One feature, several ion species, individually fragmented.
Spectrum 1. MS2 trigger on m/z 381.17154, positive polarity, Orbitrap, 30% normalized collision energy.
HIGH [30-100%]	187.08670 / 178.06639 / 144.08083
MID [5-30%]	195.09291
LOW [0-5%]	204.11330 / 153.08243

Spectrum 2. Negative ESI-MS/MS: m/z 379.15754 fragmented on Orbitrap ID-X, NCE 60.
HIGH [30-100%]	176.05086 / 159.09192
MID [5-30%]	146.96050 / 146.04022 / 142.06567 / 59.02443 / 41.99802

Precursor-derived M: 380.1643 from 381.17154 as [M+H]+; 380.1648 from 379.15754 as [M-H]-.
1. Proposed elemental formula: C21H21FN4O2
2. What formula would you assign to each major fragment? from the [M+H]+ precursor, 195.09291 C10H12FN2O+, 187.08670 C11H11N2O+, 178.06639 C10H9FNO+, 144.08083 C10H10N+
3. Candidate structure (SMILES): O=C(NCCc1c[nH]c2ccccc12)NC1CC(=O)N(c2ccc(F)cc2)C1
